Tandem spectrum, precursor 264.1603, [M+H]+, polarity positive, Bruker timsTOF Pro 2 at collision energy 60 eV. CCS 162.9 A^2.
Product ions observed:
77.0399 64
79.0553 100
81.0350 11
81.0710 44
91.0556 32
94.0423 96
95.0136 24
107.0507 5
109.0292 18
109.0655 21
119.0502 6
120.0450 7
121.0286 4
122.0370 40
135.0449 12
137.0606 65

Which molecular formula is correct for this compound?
C15H21NO3
Structure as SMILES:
O=C(c1ccoc1C(C)C)N1CC(C2CCOC2)C1
